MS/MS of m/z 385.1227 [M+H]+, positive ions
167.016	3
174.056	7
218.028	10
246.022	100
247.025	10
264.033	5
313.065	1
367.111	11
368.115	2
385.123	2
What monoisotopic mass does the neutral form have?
384.1144
Candidate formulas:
C11H20F4N2O8 (-0.4 ppm), C20H20N2O4S (+2.7 ppm), C11H23F3N2O7S (-6.2 ppm); 152 CHNOPSFCl formulas within 10 ppm
Molecular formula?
C20H20N2O4S
Which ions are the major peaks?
367.111 C20H19N2O3S+; 246.022 C12H8NO3S+; 218.028 C11H8NO2S+
What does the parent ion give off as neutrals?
H2O (water) to 367.111
Assigned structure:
O=C(c1csc(-c2ccc3c(c2)OCCO3)n1)N1CC2CC3CC2C1C3O
Compound:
4-[2-(2,3-dihydro-1,4-benzodioxin-6-yl)-1,3-thiazole-4-carbonyl]-4-azatricyclo[4.2.1.0,3,7]nonan-2-ol
Instrument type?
Bruker timsTOF Pro 2
Collision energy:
40 eV
